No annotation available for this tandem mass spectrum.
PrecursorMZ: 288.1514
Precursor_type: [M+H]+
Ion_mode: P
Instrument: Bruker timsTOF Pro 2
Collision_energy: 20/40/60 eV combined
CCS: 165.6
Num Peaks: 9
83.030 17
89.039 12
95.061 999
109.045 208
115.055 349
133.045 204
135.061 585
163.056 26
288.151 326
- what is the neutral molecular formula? C16H18FN3O
- Top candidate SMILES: c1cc(C2(C(=O)N(C)Cc3nccn3C)CC2)ccc1F
- Record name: 1-(4-fluorophenyl)-N-methyl-N-[(1-methyl-1H-imidazol-2-yl)methyl]cyclopropane-1-carboxamide
